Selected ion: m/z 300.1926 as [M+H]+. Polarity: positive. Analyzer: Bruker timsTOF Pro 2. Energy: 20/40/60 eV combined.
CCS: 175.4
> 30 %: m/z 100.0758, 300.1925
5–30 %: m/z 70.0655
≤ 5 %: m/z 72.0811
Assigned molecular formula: C14H25N3O4. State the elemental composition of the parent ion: C14H26N3O4+. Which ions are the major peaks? 100.0758 C5H10NO+; 70.0655 C4H8N+. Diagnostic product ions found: 100.0758 = methylene-morpholinium. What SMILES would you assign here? CCC(C(=O)O)N1CCN(C(=O)CN2CCOCC2)CC1.
